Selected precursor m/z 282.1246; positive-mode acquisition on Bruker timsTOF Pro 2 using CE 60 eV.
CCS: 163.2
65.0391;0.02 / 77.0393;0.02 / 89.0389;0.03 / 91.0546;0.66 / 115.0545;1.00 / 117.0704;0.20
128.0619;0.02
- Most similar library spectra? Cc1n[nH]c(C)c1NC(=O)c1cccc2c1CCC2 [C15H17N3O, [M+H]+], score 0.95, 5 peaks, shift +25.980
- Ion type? [M+H]+
- Formulas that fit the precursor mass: C13H16FN3O3 (-0.9 ppm), C16H15N3O2 (+3.2 ppm), C15H20ClNO2 (-3.3 ppm), C11H15F4N3O (+7.8 ppm); 21 CHNOPSFCl formulas within 10 ppm
- Chemical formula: C16H15N3O2
- Canonical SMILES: o1nc(Cc2cc(C)on2)nc1C1(c2ccccc2)CC1
